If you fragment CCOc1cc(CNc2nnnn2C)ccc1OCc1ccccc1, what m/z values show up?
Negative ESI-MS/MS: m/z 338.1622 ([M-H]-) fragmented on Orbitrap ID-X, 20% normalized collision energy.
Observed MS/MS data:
- 42.0092|100
- 213.0688|3
- 246.0985|18 "C11H12N5O2-"
- 247.1064|16 "C11H13N5O2-"
- 338.1610|21 "C18H20N5O2-"
